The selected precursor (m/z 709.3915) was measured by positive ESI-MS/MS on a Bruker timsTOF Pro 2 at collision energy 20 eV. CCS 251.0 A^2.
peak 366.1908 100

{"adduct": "[2M+Na]+", "formula": "C18H25N5O2", "fragments": "366.1908 C18H25N5NaO2+"}
